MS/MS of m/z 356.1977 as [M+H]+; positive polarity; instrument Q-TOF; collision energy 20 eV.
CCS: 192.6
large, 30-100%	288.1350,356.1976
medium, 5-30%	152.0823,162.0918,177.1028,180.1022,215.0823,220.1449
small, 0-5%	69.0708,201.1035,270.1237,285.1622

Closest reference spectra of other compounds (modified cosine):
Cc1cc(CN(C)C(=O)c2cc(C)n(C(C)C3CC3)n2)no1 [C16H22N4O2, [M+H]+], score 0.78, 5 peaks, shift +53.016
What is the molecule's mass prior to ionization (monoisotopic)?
355.1896
Which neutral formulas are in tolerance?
C13H25N9OS (+0.4 ppm), C20H25N3O3 (+2.3 ppm), C11H30N7O2PS (-4.2 ppm), C18H22FN7 (-4.6 ppm), C18H24F3N3O (+9.2 ppm); 43 CHNOPSFCl formulas within 10 ppm
Give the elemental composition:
C20H25N3O3
SMILES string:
Cc1cc(C(=O)N2CCOC(c3cccc(O)c3)C2)nn1C(C)C1CC1
